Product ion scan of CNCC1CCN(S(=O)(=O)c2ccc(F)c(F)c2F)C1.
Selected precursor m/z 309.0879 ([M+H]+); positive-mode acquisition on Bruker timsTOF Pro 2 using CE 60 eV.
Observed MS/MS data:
DOMINANT (above 30% of base peak): 81.0139 / 119.0109 / 131.0107 / 147.0058 / 159.0170
INTERMEDIATE (5-30%): 82.0654
MINOR (below 5%): 129.0150 / 194.9732
